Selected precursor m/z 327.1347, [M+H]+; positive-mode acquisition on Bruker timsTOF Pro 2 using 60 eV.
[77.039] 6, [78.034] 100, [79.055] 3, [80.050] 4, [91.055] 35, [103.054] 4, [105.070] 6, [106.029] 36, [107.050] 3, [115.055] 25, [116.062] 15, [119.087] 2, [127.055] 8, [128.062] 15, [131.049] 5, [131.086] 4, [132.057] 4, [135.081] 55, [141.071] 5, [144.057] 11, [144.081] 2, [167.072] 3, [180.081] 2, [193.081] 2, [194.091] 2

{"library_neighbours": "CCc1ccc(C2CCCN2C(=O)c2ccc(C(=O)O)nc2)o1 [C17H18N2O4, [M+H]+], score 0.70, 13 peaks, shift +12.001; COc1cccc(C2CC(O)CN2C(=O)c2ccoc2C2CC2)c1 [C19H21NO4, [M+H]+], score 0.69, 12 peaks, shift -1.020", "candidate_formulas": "C18H18N2O4 (+2.4 ppm), C18H21ClF2O (+7.7 ppm), C9H17F3N8S (+7.7 ppm); 56 CHNOPSFCl formulas within 10 ppm", "formula": "C18H18N2O4", "fragments": "135.081 C9H11O+; 106.029 C6H4NO+; 78.034 C5H4N+", "diagnostic_ions": "91.055 = benzyl/tropylium, 77.039 = phenyl", "rdbe": "11", "groups": "carboxylic acid; amide; methoxy; benzene ring; pyridine", "smiles": "COc1ccc2c(c1)N(C(=O)c1ccnc(C(=O)O)c1)CCCC2"}
